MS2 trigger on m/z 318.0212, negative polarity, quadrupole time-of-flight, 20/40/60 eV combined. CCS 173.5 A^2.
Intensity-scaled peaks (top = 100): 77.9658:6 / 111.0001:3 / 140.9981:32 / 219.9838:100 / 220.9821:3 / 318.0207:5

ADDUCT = [M-H]-
FORMULA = C12H14ClNO5S
SMILES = COc1ccc(Cl)cc1S(=O)(=O)NC1CC(C(=O)O)C1
